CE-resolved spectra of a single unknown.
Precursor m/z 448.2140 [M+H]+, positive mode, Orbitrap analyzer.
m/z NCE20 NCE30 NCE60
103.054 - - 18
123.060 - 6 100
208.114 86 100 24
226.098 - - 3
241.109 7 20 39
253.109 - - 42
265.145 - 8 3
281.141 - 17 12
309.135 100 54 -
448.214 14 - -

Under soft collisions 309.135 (C17H17N4O2+) leads; under hard collisions 123.060 (C8H8F+) leads.
fragments	309.135 C17H17N4O2+, 253.109 C14H13N4O+, 241.109 C13H13N4O+, 208.114 C12H15FNO+, 123.060 C8H8F+, 103.054 C8H7+
formula	C25H26FN5O2
smiles	C(CCn1nc(C)c2cn(-c3ccc(C)cc3)nc2c1=O)C(=O)NCCc1ccc(F)cc1
name	K-Ras-PDEdelta-IN-1
